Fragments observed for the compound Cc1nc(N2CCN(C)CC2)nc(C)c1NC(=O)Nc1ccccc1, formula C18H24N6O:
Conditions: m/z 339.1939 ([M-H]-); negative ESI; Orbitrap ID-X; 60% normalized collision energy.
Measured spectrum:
246.136 7
220.157 24
162.091 11
136.075 4
92.050 100
